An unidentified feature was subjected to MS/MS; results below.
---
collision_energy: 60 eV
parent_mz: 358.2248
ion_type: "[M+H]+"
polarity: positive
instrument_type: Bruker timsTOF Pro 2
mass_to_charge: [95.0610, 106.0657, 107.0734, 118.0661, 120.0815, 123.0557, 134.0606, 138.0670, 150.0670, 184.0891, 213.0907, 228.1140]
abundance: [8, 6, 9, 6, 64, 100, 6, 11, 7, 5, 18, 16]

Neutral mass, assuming [M+H]+: 358.2248 - 1.0073 = 357.2175 Da.
Got 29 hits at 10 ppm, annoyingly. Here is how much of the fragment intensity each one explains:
C16H28FN5O3 -0.3 ppm, 87%
C17H32N3O3P -1.7 ppm, 87%
C19H27N5O2 +2.9 ppm, 100%
Fragment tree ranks C19H27N5O2 first (+2.9 ppm, RDBE 9).
Fragment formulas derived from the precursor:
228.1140 C13H14N3O+, loss of C6H14N2O
138.0670 C6H8N3O+, loss of C13H20N2O
123.0557 C6H7N2O+, loss of C13H21N3O
120.0815 C8H10N+, loss of C11H18N4O2
107.0734 C7H9N+, loss of C12H19N4O2
Pretty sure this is 4-[(3-methoxypyrrolidin-1-yl)methyl]-1-methyl-N-[2-(3-methylpyridin-4-yl)ethyl]-1H-pyrazole-3-carboxamide, C19H27N5O2, SMILES COC1CCN(Cc2cn(C)nc2C(=O)NCCc2ccncc2C)C1.
